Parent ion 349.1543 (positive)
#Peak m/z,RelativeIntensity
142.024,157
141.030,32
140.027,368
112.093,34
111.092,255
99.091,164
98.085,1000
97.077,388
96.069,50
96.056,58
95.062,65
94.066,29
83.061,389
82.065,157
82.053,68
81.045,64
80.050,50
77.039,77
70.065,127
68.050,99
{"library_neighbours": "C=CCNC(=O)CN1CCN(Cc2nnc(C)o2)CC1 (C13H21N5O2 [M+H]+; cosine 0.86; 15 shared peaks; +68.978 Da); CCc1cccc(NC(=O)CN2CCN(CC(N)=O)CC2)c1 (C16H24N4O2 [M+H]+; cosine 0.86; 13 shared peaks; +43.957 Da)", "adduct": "[M+H]+", "formula": "C16H21ClN6O", "fragments": "98.085 C5H10N2+, 97.077 C5H9N2+, 83.061 C4H7N2+", "diagnostic_ions": "77.039 = phenyl", "smiles": "Cn1nncc1CN1CCN(CC(=O)Nc2ccccc2Cl)CC1", "instrument": "Bruker timsTOF Pro 2", "collision_energy": "60 eV", "ccs": "187.0"}
